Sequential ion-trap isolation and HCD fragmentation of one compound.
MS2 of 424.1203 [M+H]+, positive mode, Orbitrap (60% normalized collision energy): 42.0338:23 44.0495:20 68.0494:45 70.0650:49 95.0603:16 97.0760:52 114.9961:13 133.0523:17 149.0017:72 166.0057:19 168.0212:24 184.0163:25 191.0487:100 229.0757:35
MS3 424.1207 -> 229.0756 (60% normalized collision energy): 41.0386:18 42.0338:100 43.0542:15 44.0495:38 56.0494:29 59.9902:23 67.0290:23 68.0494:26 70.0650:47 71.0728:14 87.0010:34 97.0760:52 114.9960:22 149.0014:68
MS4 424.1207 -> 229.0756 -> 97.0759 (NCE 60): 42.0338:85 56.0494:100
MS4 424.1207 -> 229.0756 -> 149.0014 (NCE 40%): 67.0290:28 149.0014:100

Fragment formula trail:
C18H23ClN5O3S+ -(C10H10ClNO)-> C8H13N4O2S+ -(C3H4N2O2S)-> C5H9N2+
Give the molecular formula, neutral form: C18H22ClN5O3S. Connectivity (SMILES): CC(C)n1cnc(S(=O)(=O)N(C)C2CN(Cc3noc4ccc(Cl)cc34)C2)c1.
